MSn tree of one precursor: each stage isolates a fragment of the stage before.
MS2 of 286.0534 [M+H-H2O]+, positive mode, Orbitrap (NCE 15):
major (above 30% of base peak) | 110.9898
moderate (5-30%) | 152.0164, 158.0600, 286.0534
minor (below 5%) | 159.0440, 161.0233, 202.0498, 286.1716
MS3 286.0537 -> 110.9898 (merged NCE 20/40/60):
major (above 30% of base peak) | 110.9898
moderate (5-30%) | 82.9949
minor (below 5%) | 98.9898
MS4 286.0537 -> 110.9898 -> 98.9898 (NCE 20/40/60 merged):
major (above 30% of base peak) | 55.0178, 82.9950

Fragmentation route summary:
C15H12NO3S+ -(C10H9NO2)-> C5H3OS+ -(C)-> C4H3OS+
Molecular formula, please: C15H13NO4S. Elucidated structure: O=C(NCC(O)c1ccc(-c2ccco2)o1)c1cccs1.
